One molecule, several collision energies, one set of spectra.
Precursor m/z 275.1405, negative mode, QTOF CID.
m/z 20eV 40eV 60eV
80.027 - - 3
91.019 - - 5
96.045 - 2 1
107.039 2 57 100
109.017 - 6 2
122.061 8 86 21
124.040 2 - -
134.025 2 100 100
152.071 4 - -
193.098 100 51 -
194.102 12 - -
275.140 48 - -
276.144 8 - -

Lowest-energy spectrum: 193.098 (C10H13N2O2-) on top. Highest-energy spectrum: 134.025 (C7H4NO2-) on top.
State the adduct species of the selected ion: [M-H]-
Which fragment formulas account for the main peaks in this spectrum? 193.098 C10H13N2O2-, 134.025 C7H4NO2-, 122.061 C7H8NO-, 107.039 C6H5NO-
Formula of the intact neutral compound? C15H20N2O3
What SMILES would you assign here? COc1cccc(NC(=O)CN(C)C(=O)C2CCC2)c1
